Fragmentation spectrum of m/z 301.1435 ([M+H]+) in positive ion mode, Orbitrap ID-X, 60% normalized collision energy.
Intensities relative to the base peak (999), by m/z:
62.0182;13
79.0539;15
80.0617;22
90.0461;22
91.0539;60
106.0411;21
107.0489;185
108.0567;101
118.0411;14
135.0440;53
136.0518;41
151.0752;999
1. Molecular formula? C18H20O4
2. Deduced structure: COc1ccc(C(=O)CCc2ccc(OC)c(OC)c2)cc1
